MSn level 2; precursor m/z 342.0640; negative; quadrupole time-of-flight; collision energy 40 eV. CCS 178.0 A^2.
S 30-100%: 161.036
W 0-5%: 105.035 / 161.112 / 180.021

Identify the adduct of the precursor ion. [M-H]-
Deduce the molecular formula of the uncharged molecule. C17H14ClN3O3
Annotate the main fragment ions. 161.036 C8H5N2O2-
Anyone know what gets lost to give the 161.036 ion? C9H8ClNO
What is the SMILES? [nH]1c(=O)c2ccccc2c(=O)n1CCC(=O)Nc1cccc(Cl)c1
